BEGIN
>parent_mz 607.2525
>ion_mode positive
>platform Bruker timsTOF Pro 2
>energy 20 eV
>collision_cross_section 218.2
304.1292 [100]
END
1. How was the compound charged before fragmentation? [2M+H]+
2. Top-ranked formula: C15H17N3O4
